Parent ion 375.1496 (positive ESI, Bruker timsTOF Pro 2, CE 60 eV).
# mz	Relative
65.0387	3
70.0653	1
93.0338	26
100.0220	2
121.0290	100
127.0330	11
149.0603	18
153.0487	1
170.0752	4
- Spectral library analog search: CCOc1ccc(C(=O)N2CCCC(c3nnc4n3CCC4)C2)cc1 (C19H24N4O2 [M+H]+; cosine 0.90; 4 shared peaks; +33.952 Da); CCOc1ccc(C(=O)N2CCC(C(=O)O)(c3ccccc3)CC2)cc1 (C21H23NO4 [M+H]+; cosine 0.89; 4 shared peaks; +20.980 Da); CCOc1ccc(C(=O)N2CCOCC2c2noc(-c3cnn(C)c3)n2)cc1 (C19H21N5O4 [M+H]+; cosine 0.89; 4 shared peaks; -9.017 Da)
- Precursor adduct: [M+H]+
- Which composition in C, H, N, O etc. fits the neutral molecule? C18H22N4O3S
- What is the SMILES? CCOc1ccc(C(=O)NCC(=O)N2CCN(c3nccs3)CC2)cc1
